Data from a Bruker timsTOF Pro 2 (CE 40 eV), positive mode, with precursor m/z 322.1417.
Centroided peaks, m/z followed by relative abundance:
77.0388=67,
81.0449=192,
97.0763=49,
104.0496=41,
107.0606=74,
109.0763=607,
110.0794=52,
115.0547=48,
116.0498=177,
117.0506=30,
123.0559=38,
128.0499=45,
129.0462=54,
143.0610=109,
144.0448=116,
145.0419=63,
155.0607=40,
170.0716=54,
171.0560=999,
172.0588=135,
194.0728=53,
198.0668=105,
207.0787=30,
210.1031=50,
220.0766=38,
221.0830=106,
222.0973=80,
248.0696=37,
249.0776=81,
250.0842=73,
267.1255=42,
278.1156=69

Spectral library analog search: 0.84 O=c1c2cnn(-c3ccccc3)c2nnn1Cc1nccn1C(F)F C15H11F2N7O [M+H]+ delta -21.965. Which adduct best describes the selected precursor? [M+H]+. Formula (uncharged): C16H15N7O. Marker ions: 77.0388 = phenyl. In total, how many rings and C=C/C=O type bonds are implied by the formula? 13. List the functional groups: benzene ring; imidazole; pyrazole. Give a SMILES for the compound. CCn1ccnc1Cn1nnc2c(cnn2-c2ccccc2)c1=O.
